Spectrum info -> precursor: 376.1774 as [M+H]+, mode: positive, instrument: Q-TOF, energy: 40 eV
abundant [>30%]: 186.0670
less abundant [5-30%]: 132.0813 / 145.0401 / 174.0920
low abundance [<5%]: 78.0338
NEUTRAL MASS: 375.1695
PRECURSOR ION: C21H22N5O2+
FORMULA: C21H21N5O2
NAME: N-{2-[5-methyl-1-(pyridin-2-yl)-1H-pyrazole-4-carbonyl]-1,2,3,4-tetrahydroisoquinolin-5-yl}acetamide
SMILES: CC(=O)Nc1cccc2c1CCN(C(=O)c1cnn(-c3ccccn3)c1C)C2
